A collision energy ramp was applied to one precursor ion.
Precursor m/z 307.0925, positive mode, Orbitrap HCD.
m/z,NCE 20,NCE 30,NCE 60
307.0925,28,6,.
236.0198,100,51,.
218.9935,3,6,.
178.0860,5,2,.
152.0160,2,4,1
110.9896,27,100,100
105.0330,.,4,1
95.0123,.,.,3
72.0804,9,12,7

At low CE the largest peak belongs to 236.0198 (C11H10NOS2+); by high CE, 110.9896 (C5H3OS+) is largest.
1. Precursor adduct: [M+H]+
2. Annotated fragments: 236.0198 C11H10NOS2+; 110.9896 C5H3OS+; 72.0804 C4H10N+
3. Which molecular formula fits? C15H18N2OS2
4. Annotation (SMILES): C1CCCN1C(CNC(=O)c1cccs1)c1ccsc1
